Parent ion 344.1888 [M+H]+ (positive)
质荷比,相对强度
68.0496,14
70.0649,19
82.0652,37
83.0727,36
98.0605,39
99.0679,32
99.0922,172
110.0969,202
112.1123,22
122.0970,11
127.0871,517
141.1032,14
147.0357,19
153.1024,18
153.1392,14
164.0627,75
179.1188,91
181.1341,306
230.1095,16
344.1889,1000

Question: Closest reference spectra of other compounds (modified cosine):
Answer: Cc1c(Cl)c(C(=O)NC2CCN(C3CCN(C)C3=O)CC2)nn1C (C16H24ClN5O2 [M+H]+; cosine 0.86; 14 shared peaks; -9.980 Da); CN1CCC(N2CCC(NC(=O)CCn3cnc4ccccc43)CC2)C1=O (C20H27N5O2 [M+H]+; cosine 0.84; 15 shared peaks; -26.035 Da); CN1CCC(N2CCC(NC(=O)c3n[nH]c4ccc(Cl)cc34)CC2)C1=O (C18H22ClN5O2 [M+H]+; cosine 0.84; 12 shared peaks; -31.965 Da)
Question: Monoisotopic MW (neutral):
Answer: 343.1808
Question: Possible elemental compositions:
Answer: C18H22FN5O (+2.0 ppm), C18H30FNS2 (+3.4 ppm), C15H26FN5OS (-7.8 ppm); 37 CHNOPSFCl formulas within 10 ppm
Question: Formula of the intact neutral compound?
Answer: C18H22FN5O
Question: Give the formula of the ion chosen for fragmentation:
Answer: C18H23FN5O+
Question: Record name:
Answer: 3-{4-[(6-fluoroquinazolin-4-yl)amino]piperidin-1-yl}-1-methylpyrrolidin-2-one
Question: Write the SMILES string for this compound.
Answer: CN1CCC(N2CCC(Nc3ncnc4ccc(F)cc34)CC2)C1=O
Question: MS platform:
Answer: Bruker timsTOF Pro 2
Question: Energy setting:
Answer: 20/40/60 eV combined
Question: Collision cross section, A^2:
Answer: 178.2
